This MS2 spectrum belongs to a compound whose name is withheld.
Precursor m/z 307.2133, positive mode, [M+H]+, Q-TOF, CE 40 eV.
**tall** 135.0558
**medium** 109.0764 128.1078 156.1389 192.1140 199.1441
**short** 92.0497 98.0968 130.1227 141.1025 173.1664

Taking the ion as [M+H]+, the neutral mass is 307.2133 - 1.0073 = 306.2060 Da.
11 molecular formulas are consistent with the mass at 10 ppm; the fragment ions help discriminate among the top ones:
C16H26N4O2 +1.5 ppm, 100%
C11H27ClN8 +4.3 ppm, 84%
C9H23FN10O +6.5 ppm, 44%
C14H25F3N4 +9.4 ppm, 42%
The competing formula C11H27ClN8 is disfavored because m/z 199.1441, explained by C16H26N4O2 as C10H19N2O2+, is not a subformula ion of it.
Formula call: C16H26N4O2 | +1.5 ppm | RDBE 6
Here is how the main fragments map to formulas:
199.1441 C10H19N2O2+, loss of C6H8N2
192.1140 C10H14N3O+, loss of C6H13NO
156.1389 C9H18NO+, loss of C7H9N3O
135.0558 C7H7N2O+, loss of C9H20N2O
128.1078 C7H14NO+, loss of C9H13N3O
109.0764 C6H9N2+, loss of C10H18N2O2
Which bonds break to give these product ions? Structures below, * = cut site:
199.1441 *C(=O)NCCCN1CC(C)OC(C)C1
192.1140 *CCCNC(=O)Nc1ccncc1C
156.1389 *CCCN1CC(C)OC(C)C1
135.0558 *C(=O)Nc1ccncc1C
Record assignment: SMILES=Cc1cnccc1NC(=O)NCCCN1CC(C)OC(C)C1; formula=C16H26N4O2
Chiral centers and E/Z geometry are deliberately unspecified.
